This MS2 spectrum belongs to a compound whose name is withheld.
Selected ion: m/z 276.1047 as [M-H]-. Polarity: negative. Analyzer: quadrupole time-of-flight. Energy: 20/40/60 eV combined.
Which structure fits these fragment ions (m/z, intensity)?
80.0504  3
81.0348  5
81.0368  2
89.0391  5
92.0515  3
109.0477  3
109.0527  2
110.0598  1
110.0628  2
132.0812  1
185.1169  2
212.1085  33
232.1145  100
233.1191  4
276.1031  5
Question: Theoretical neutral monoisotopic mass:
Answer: 277.1114
Question: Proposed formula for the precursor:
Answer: C15H15FNO3-
Question: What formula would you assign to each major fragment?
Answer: 232.1145 C14H15FNO-; 212.1085 C14H14NO-; 81.0348 C5H5O-
Question: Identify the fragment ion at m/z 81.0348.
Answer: C5H5O-
Question: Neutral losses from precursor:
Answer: CO2 (carbon dioxide) to 232.1145
Question: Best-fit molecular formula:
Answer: C15H16FNO3
Question: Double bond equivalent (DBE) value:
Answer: 8
Question: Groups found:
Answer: carboxylic acid; tertiary amine; benzene ring; furan; aryl fluoride
Question: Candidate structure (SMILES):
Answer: Cc1ccc(F)c(CN(C)Cc2ccc(C(=O)O)o2)c1
